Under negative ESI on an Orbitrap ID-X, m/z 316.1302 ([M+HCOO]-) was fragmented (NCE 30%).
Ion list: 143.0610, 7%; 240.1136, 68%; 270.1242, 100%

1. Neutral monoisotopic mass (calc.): 271.1321
2. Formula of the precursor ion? C16H18N3O4-
3. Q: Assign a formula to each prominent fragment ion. 270.1242 C15H16N3O2-, 240.1136 C14H14N3O-, 143.0610 C9H7N2-
4. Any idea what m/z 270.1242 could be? C15H16N3O2-
5. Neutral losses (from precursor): CH2O2 (formic acid from the adduct) to 270.1242
6. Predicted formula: C15H17N3O2
7. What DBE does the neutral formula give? 9
8. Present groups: amide, benzene ring, imidazole
9. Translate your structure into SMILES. CC1(CNC(=O)c2cnc(-c3ccccc3)[nH]2)COC1
